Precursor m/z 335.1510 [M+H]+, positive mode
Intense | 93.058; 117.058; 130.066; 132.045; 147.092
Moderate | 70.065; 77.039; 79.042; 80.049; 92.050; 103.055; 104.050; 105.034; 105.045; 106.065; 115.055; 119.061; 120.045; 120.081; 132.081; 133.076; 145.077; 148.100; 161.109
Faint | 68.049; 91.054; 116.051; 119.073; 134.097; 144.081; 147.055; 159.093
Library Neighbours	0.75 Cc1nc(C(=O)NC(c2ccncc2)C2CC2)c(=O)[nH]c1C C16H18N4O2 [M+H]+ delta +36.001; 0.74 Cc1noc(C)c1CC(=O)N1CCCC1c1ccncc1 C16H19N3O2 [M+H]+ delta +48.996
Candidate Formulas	C12H23F4N2O2P (+1.2 ppm), C8H21ClF2N8O2 (-2.0 ppm), C19H18N4O2 (+2.2 ppm), C11H19F5N4O2 (+2.7 ppm), C18H22O6 (+6.2 ppm); 57 CHNOPSFCl formulas within 10 ppm
Formula	C19H18N4O2
Fragments	147.092 C9H11N2+, 132.045 C8H6NO+, 130.066 C9H8N+
Smiles	O=C(Cn1ncc(=O)c2ccccc21)N1CCCC1c1ccncc1
Instrument	Bruker timsTOF Pro 2
Collision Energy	60 eV
Ccs	171.6
